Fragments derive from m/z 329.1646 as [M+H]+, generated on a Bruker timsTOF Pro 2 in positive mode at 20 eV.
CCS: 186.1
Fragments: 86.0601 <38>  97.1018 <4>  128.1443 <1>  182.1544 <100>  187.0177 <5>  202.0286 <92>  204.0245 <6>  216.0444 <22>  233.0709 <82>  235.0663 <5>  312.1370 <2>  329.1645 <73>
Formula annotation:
C14H24N4O3S
Structure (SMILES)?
CN(C(=O)CCn1cc(S(N)(=O)=O)cn1)C1CCCCCC1
